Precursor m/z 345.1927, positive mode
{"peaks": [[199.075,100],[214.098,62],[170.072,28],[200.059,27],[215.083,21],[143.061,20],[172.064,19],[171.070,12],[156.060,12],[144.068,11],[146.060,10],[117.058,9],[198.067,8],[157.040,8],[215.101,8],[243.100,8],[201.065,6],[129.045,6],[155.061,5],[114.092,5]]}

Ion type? [M+H]+. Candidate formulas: C11H24N10OS (-0.3 ppm), C18H24N4O3 (+1.7 ppm), C16H26F2N4S (+2.3 ppm); 43 CHNOPSFCl formulas within 10 ppm. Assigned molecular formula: C18H24N4O3. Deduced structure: COc1ccc(C)cc1-n1ccc(C(=O)NCCN2CCOCC2)n1. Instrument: Bruker timsTOF Pro 2. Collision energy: 60 eV. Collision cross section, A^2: 191.6.
